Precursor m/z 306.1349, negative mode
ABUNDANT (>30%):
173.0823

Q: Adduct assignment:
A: [M-H]-
Q: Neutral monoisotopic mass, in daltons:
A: 307.1433
Q: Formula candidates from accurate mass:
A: C12H17F4N5 (+0.5 ppm), C9H21N7O3S (-1.6 ppm), C17H17N5O (-3.7 ppm), C10H22N5O4P (+4.0 ppm), C11H21F4NO4 (+4.9 ppm); 12 CHNOPSFCl formulas within 5 ppm
Q: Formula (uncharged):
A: C17H17N5O
Q: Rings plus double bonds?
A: 12
Q: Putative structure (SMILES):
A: Cc1ccc(NC(=O)Nc2cccn3nc(C4CC4)nc23)cc1
Q: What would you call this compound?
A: 3-{2-CYCLOPROPYL-[1,2,4]TRIAZOLO[1,5-A]PYRIDIN-8-YL}-1-(4-METHYLPHENYL)UREA
Q: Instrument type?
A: Orbitrap ID-X
Q: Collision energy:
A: 15% (normalized)
